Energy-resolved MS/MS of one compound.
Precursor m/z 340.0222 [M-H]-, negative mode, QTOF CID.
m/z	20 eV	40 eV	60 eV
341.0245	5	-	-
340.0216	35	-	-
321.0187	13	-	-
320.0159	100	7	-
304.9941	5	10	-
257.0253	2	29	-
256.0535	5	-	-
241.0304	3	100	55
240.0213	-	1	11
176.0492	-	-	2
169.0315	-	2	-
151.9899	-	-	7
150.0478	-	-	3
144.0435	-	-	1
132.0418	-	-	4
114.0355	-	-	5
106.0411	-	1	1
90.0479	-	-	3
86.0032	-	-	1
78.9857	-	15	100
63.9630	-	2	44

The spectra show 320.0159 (C15H11ClNO3S-) as the strongest signal at low energy, with 78.9857 (CH3O2S-) taking its place at high energy.
FORMULA: C15H13ClFNO3S
SMILES: Cc1ccc(S(C)(=O)=O)cc1C(=O)Nc1cccc(Cl)c1F
NAME: N-(3-chloro-2-fluorophenyl)-5-methanesulfonyl-2-methylbenzamide
